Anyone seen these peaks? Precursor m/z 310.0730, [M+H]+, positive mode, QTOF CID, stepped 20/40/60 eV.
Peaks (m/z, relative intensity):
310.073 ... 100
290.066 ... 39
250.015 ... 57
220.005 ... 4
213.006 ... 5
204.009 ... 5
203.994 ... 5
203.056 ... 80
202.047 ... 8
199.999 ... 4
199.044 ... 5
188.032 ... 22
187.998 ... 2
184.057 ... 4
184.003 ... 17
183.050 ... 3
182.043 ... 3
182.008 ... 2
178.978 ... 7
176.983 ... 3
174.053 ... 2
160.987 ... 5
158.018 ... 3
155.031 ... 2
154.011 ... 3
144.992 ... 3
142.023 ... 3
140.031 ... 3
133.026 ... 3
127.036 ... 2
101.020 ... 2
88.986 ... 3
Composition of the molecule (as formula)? C12H14F3NO3S. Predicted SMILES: CCCS(=O)(=O)N1CCOc2c1cccc2C(F)(F)F. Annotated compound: 4-(propane-1-sulfonyl)-8-(trifluoromethyl)-3,4-dihydro-2H-1,4-benzoxazine.
